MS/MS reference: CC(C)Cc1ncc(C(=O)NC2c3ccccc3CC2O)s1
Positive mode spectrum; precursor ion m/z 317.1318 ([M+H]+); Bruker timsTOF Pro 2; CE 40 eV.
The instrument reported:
185.075:100[C8H13N2OS+] 142.069:54[C7H12NS+] 99.014:21[C4H5NS+] 100.022:16[C4H6NS+] 143.028:8[C5H7N2OS+] 142.020:8[C5H6N2OS+] 126.002:4[C5H4NOS+] 317.133:4[C17H21N2O2S+] 133.066:3[C9H9O+] 158.061:3[C10H8NO+]
